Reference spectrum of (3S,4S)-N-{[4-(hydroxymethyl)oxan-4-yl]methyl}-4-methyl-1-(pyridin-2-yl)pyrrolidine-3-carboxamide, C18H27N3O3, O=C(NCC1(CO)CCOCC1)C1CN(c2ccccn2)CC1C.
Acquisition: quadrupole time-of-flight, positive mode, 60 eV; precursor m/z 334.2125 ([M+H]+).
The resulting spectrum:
mz,intensity,formula
171.0927,100,C11H11N2+
161.1084,58,C10H13N2+
107.0615,48,C6H7N2+
189.1033,46,C11H13N2O+
78.0352,41,C5H4N+
146.0845,33,C9H10N2+
144.0817,32,C10H10N+
145.0778,29,C9H9N2+
156.0690,27,C10H8N2+
174.0794,16,C10H10N2O+
159.0926,16,C10H11N2+
130.0659,15,C9H8N+
95.0615,12,C5H7N2+
121.0406,11,
173.0716,11,C10H9N2O+
133.0777,10,C8H9N2+
118.0659,9,C8H8N+
95.0502,9,C6H7O+
